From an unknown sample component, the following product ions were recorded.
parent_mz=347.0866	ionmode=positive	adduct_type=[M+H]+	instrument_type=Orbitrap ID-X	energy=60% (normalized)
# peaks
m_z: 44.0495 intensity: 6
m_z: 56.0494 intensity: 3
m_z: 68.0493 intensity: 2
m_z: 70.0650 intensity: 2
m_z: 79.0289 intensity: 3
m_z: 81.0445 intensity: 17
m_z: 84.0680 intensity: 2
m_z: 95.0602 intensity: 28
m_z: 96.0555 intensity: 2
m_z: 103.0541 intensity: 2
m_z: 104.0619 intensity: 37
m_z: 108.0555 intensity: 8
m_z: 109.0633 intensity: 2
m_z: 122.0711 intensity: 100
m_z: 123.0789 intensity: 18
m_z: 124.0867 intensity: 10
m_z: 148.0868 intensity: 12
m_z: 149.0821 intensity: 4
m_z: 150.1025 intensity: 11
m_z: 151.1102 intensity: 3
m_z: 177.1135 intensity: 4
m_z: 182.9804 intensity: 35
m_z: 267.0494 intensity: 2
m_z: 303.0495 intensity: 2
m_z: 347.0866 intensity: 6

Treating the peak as [M+H]+ leaves a neutral of 347.0866 - 1.0073 = 346.0793 Da.
The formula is C16H19BrN4 (0.0 ppm, RDBE 9).
Explaining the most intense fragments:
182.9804 C8H8Br+, loss of C8H12N4
123.0789 C6H9N3+, loss of C10H11BrN
122.0711 C6H8N3+, loss of C10H12BrN
104.0619 C8H8+, loss of C8H12BrN4
95.0602 C5H7N2+, loss of C11H13BrN2
Observed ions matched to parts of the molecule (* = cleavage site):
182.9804 *CCc1ccc(Br)cc1
104.0619 *CCc1ccc(*)cc1
95.0602 *CN1CCN(*)CC1
Matched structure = 4-{4-[2-(4-bromophenyl)ethyl]piperazin-1-yl}pyrimidine, C16H19BrN4, Brc1ccc(CCN2CCN(c3ccncn3)CC2)cc1
